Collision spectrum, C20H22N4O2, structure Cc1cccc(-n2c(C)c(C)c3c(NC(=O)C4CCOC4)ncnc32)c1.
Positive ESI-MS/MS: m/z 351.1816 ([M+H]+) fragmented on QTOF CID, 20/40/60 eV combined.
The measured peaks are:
Abundant | 253.145 [C15H17N4+]	351.182 [C20H23N4O2+]
Less abundant | 220.088 [C14H10N3+]	221.095	236.118 [C15H14N3+]	265.145 [C16H17N4+]	279.124 [C16H15N4O+]
Low abundance | 209.107	219.092 [C15H11N2+]
CCS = 187.2
